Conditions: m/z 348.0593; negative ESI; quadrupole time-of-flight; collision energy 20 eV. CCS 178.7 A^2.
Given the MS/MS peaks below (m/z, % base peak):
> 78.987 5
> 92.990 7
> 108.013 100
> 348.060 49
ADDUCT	[M-H]-
FORMULA	C13H17ClFN3O3S
SMILES	CNS(=O)(=O)CC(=O)NC1CCN(c2ccc(F)c(Cl)c2)C1
